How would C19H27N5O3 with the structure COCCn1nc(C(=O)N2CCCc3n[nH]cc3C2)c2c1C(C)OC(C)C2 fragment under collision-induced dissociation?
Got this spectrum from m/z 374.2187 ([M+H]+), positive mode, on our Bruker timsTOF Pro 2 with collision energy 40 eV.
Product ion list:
237.124; 100 = C12H17N2O3+
193.098; 20 = C10H13N2O2+
135.056; 9 = C7H7N2O+
179.083; 8 = C9H11N2O2+
121.076; 5 = C7H9N2+
179.119; 2 = C10H15N2O+
Collision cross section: 189.7
